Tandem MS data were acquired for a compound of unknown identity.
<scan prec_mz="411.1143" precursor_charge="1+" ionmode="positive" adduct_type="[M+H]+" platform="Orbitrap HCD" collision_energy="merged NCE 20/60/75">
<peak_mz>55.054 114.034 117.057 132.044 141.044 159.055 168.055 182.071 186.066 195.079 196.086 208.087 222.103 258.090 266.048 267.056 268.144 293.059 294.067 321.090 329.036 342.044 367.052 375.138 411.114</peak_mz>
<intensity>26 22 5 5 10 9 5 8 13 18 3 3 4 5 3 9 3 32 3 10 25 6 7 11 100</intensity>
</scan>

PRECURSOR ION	C22H21Cl2N4+
FRAGMENTS	375.138 C22H20ClN4+; 367.052 C19H13Cl2N4+; 329.036 C16H11Cl2N4+; 321.090 C18H14ClN4+; 293.059 C16H10ClN4+; 195.079 C12H9N3+; 182.071 C11H8N3+; 55.054 C4H7+
NEUTRAL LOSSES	ClH (hydrogen chloride) to 375.138
FORMULA	C22H20Cl2N4
RDBE	14
CLASS	Imidazoquinolines
SMILES	Clc1ccc(Nc2nc3ccccc3c3nc(C4CCCCC4)[nH]c23)cc1Cl
